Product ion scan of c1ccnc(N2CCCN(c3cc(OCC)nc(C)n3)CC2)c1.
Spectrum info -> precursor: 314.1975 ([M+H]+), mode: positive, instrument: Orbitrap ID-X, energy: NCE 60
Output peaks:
[59.060, 11]
[96.044, 16]
[107.060, 100] C6H7N2+
[121.076, 6] C7H9N2+
[123.055, 6] C6H7N2O+
[125.071, 28] C6H9N2O+
[133.076, 35] C8H9N2+
[135.091, 57] C8H11N2+
[138.066, 24] C6H8N3O+
[161.107, 10] C10H13N2+
[164.082, 13] C8H10N3O+
[166.097, 32] C8H12N3O+
